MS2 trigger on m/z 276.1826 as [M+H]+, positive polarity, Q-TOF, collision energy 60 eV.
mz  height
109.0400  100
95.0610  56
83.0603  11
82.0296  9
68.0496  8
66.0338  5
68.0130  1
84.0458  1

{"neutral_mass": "275.1746", "precursor_ion": "C14H22N5O+", "formula": "C14H21N5O", "groups": "amide; pyrazole", "smiles": "c1nn(C(C)C)c(C)c1C(=O)N(C)Cc1c[nH]nc1C"}
